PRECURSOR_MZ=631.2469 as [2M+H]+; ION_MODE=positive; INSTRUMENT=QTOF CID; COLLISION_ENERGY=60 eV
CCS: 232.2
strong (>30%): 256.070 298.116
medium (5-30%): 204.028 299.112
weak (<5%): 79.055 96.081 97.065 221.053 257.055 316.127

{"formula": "C14H16F3N3O2", "fragments": "298.116 C14H15F3N3O+; 96.081 C6H10N+", "smiles": "c1ccc(C(=O)N2CC3CCC3(N)C2)c(=O)n1CC(F)(F)F"}
